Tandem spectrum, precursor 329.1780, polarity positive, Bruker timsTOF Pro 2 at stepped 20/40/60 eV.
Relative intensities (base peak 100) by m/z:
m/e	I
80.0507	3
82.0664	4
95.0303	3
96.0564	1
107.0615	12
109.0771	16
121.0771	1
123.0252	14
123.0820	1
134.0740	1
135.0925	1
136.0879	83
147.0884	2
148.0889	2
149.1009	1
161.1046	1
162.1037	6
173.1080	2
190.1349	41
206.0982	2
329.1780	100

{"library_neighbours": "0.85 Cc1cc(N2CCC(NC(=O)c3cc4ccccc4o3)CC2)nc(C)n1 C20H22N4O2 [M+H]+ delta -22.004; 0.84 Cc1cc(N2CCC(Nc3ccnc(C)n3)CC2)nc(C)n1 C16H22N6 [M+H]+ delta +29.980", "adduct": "[M+H]+", "neutral_mass": "328.1699", "formula": "C18H21FN4O", "smiles": "Cc1cnc(C)c(N2CCC(NC(=O)c3ccccc3F)CC2)n1"}
